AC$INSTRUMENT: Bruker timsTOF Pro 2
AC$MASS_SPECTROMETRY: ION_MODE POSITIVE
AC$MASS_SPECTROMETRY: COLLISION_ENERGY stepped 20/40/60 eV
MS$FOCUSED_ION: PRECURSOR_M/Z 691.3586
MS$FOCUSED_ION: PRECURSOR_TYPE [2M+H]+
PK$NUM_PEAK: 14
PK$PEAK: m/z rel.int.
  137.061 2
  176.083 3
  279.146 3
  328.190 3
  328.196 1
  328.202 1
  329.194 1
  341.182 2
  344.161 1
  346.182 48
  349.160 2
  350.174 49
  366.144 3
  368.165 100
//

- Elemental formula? C20H24FNO3
- Does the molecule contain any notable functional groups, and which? amide; alcohol; benzene ring; pyrrolidine; furan; aryl fluoride
- Please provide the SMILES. CC(C)c1occc1C(=O)N1CCC(CO)(Cc2ccc(F)cc2)C1
